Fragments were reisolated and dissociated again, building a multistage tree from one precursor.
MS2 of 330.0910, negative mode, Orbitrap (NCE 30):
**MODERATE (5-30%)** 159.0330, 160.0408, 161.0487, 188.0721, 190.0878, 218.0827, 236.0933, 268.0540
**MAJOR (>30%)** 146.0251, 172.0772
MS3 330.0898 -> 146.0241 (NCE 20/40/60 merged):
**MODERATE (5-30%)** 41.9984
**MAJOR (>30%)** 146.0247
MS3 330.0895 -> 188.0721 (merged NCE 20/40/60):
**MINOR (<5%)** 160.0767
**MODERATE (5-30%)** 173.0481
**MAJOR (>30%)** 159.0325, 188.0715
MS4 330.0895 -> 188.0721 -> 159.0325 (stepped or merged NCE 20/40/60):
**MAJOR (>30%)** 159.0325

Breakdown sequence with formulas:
C18H17ClNO3- -(C10H13ClO)-> C8H4NO2-
C18H17ClNO3- -(C7H7ClO)-> C11H10NO2- -(C2H5)-> C9H5NO2-
- What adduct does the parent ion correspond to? [M-H]-
- Chemical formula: C18H18ClNO3
- Annotated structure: CCC(CO)NC(=O)c1ccccc1C(=O)c1ccc(Cl)cc1
